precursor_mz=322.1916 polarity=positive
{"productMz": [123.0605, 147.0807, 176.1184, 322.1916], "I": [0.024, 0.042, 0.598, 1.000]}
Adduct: [M+H]+
Candidate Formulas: C20H23N3O (+0.7 ppm), C12H27N5O3S (+2.7 ppm), C17H24FN3O2 (-2.9 ppm), C15H23F4N3 (+4.7 ppm); 8 CHNOPSFCl formulas within 5 ppm
Formula: C20H23N3O
Fragments: 176.1184 C10H14N3+; 147.0807 C10H11O+
Smiles: c1ccc2nc(NCc3cccc(CC=C)c3O)n(CCC)c2c1
Instrument: Orbitrap ID-X
Collision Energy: NCE 20%
